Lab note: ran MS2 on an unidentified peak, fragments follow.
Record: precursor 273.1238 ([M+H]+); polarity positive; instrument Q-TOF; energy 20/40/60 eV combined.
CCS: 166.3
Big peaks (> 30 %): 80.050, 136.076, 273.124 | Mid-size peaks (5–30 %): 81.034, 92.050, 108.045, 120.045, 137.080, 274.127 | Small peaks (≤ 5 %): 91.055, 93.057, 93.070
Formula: C15H16N2O3
Smiles: CCOc1cccc(COC(=O)c2cncc(C)c2)n1
